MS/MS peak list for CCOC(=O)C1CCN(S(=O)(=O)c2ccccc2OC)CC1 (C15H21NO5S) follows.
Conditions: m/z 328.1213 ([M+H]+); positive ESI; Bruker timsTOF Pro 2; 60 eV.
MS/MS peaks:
pic 77.039 intensité 100 C6H5+, pic 79.055 intensité 12 C6H7+, pic 82.065 intensité 14 C5H8N+, pic 92.026 intensité 4 C6H4O+, pic 95.049 intensité 4 C6H7O+, pic 123.044 intensité 2 C7H7O2+
